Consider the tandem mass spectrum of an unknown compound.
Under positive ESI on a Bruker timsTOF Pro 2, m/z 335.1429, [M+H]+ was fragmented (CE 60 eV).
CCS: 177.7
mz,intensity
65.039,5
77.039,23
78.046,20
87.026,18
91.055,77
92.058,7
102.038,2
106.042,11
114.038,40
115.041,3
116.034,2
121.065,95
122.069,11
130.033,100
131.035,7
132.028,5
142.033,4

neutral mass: 334.1351
diagnostic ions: 91.055 = benzyl/tropylium; 77.039 = phenyl
formula: C17H22N2O3S
smiles: COc1cccc(CN(C)C(=O)CCn2c(C)c(C)sc2=O)c1
